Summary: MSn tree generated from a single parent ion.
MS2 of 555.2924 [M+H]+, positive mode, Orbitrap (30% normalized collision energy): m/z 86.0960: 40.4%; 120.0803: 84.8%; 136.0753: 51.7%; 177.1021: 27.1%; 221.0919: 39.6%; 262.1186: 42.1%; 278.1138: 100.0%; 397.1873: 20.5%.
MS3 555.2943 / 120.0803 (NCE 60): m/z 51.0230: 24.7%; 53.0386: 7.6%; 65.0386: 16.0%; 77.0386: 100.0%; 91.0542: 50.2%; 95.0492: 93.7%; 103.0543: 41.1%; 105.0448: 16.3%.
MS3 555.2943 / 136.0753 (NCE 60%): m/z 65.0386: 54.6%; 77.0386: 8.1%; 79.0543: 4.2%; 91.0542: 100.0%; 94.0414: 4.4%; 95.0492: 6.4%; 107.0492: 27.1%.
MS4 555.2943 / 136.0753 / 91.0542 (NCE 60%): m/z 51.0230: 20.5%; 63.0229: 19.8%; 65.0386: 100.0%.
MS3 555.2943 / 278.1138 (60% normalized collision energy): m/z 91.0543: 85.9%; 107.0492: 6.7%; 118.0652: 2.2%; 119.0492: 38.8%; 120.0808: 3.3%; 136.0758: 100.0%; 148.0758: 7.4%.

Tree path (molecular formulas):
C28H39N6O6+, minus C20H29N5O6 gives C8H10N+
C28H39N6O6+, minus C20H29N5O5 gives C8H10NO+, minus CH3NO gives C7H7+
C28H39N6O6+, minus C15H23N3O2 gives C13H16N3O4+
FORMULA: C28H38N6O6
NAME: Leu-Enkephalin amide
SMILES: CC(C)CC(NC(=O)C(Cc1ccccc1)NC(=O)CNC(=O)CNC(=O)C(N)Cc1ccc(O)cc1)C(N)=O
